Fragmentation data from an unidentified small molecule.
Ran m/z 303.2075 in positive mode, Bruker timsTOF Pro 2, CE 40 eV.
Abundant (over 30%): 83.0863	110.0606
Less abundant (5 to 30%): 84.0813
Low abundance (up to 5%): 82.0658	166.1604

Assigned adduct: [M+H]+. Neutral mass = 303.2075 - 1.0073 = 302.2002 Da.
11 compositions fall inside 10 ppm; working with C18H26N2O2 (+2.6 ppm; RDBE 7).
Formulas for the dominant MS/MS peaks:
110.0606 C6H8NO+, loss of C12H19NO
84.0813 C5H10N+, loss of C13H17NO2; tetrahydropyridinium (piperidine type)
83.0863 C6H11+, loss of C12H16N2O2
Structural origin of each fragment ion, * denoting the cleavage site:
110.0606 *Oc1ccncc1C
84.0813 *C1CCN(*)CC1
83.0863 *C(C)(C)C1CC1
With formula C18H26N2O2, the structure that explains the spectrum is O=C(N1CCC(Oc2ccncc2C)CC1)C(C)(C)C1CC1.
